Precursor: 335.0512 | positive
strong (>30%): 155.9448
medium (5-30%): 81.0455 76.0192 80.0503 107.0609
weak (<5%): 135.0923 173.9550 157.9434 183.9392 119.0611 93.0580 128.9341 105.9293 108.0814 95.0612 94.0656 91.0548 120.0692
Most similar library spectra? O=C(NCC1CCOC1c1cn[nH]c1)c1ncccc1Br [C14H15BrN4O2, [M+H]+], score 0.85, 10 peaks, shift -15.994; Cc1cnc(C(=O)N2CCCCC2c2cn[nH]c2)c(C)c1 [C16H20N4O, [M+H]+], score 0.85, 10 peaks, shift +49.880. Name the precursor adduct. [M+H]+. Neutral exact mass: 334.0429. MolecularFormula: C14H15BrN4O. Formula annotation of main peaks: 155.9448 C5H3BrN+; 107.0609 C6H7N2+; 81.0455 C4H5N2+; 80.0503 C5H6N+; 76.0192 C5H2N+. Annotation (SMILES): O=C(c1ncccc1Br)N1CCCCC1c1cc[nH]n1. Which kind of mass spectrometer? Bruker timsTOF Pro 2. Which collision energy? 60 eV. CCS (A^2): 162.5.
